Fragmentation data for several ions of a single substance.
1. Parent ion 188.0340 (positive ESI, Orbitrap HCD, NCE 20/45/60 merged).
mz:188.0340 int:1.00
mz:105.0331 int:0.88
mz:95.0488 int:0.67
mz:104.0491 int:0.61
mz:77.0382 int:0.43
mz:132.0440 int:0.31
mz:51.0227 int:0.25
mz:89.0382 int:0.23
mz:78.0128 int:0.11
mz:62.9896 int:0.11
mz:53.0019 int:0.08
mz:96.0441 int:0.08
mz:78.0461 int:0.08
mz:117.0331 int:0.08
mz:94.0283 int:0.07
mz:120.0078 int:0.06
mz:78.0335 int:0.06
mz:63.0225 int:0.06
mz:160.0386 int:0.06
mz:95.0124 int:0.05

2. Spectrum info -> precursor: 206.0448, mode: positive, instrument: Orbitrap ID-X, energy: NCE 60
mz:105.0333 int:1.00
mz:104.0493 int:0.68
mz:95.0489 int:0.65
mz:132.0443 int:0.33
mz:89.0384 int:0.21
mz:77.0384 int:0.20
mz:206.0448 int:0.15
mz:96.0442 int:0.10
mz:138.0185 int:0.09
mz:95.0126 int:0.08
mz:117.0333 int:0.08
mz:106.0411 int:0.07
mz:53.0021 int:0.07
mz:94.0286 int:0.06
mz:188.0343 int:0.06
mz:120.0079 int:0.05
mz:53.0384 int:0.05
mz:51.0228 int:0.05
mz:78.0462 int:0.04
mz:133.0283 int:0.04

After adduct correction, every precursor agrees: 205.0373 from 188.0340 as [M+H-H2O]+; 205.0375 from 206.0448 as [M+H]+.
{"formula": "C10H7NO4", "fragments": "from the [M+H-H2O]+ precursor, 132.0440 C8H6NO+, 120.0078 C6H2NO2+, 96.0441 C5H6NO+, 94.0283 C5H4NO+, 51.0227 C4H3+", "class": "Pyridines and derivatives", "smiles": "O=C(O)c1ccc(-c2ccco2)[nH]c1=O"}
